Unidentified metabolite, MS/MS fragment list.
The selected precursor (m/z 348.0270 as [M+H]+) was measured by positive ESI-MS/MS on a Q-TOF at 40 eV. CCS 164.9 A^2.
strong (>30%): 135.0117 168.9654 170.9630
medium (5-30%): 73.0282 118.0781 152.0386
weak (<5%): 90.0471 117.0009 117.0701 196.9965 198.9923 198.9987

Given [M+H]+, one obtains M = 348.0270 - 1.0073 = 347.0197 Da.
Elemental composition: C13H18BrNO3S, +1.9 ppm, RDBE 5.
Breaking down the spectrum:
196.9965 C9H10Br+, loss of C4H9NO3S
152.0386 C4H10NO3S+, loss of C9H9Br
135.0117 C4H7O3S+, loss of C9H12BrN
118.0781 C9H10+, loss of C4H9BrNO3S
117.0701 C9H9+, loss of C4H10BrNO3S
Which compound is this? N-[2-(2-bromophenyl)propan-2-yl]-3-methanesulfonylpropanamide, C13H18BrNO3S, SMILES CC(C)(NC(=O)CCS(C)(=O)=O)c1ccccc1Br.
